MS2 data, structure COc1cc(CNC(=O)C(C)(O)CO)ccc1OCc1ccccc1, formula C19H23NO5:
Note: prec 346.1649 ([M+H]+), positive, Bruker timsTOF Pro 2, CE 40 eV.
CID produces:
30-100%: [167.086]
5-30%: [91.054	149.060	152.062	165.071	195.081	227.109]
0-5%: [90.044	145.065	177.063	177.067	177.073	184.086]
Collision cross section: 179.7
